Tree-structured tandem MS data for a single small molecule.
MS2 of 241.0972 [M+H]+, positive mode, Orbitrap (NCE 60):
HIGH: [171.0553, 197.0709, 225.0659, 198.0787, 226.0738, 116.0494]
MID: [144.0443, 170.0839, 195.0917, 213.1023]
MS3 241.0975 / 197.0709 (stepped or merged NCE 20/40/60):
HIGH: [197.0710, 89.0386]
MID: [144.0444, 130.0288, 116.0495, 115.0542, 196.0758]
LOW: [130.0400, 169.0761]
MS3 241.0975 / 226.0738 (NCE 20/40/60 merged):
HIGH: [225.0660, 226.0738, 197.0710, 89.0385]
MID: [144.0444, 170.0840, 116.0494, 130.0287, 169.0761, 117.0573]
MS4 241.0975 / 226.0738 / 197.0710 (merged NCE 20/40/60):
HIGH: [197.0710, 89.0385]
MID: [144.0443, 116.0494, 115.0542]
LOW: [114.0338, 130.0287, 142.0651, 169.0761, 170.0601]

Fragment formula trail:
C14H13N2O2+, minus C2H4O gives C12H9N2O+
C14H13N2O2+, minus CH3 gives C13H10N2O2+, minus CHO gives C12H9N2O+
MolecularFormula:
C14H12N2O2
2D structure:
CC(C)c1nc2c([nH]1)C(=O)C(=O)c1ccccc1-2
